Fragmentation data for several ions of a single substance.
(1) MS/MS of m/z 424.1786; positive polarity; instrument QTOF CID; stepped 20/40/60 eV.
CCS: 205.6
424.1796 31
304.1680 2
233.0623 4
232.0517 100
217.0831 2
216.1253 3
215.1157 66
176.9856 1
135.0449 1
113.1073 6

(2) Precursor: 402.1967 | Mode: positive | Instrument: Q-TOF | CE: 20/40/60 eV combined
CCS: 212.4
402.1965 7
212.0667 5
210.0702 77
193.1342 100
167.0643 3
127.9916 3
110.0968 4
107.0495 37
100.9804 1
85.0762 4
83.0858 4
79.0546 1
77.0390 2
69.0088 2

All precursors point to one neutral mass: 401.1894 from 424.1786 as [M+Na]+, 401.1894 from 402.1967 as [M+H]+.
Question: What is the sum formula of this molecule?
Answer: C20H27N5O2S
Question: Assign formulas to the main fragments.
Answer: from the [M+Na]+ precursor, 232.0517 C9H11N3NaOS+; 215.1157 C11H16N2NaO+
Question: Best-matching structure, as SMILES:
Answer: O=C(Nc1nnc(C2CCCCC2)s1)N1CCN(Cc2cccc(O)c2)CC1
